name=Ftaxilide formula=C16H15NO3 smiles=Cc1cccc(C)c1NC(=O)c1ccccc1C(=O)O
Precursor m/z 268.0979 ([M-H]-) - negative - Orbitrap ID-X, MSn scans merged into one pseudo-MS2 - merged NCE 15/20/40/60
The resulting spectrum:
41.9983:3[CNO-] 77.0396:2[C6H5-] 146.0610:10[C9H8NO-] 205.0892:5[C15H11N-] 206.0969:33[C15H12N-] 224.1073:100[C15H14NO-] 268.0970:7[C16H14NO3-]
